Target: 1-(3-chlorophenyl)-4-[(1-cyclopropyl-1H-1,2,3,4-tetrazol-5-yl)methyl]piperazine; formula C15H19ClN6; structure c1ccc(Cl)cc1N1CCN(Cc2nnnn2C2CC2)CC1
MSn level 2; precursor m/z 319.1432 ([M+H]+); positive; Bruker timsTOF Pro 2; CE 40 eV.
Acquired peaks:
70.067:87[C4H8N+] 111.000:41[C6H4Cl+] 138.011:317[C7H5ClN+] 166.042:999[C9H9ClN+] 174.116:27[C11H14N2+] 181.053:23[C9H10ClN2+] 194.061:393[C10H11ClN2+] 208.077:22[C11H13ClN2+] 209.085:716[C11H14ClN2+]
